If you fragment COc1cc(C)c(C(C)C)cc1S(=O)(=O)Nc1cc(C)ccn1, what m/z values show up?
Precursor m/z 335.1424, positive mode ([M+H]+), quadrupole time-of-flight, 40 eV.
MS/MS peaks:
strong (>30%): 105.0702 [C8H9+] 121.0655 [C8H9O+]
medium (5-30%): 91.0548 [C7H7+] 93.0703 [C7H9+] 108.0686 [C6H8N2+] 109.0660 133.0654 133.1018 [C10H13+] 148.0891 [C10H12O+] 149.0968 [C10H13O+] 151.1126 [C10H15O+] 179.1073
Collision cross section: 182.4
